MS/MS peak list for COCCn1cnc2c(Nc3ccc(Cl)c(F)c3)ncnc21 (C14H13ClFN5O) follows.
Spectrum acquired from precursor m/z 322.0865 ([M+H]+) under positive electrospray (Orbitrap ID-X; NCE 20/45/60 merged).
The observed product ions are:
BEGIN PEAKS
	59.049;0.20 <C3H7O+>
	94.040;0.03
	228.068;0.16 <C11H7FN5+>
	229.076;0.03
	237.033;0.02
	242.084;0.02 <C12H9FN5+>
	264.045;0.57 <C11H8ClFN5+>
	278.060;0.04 <C12H10ClFN5+>
	322.086;1.00 <C14H14ClFN5O+>
END PEAKS
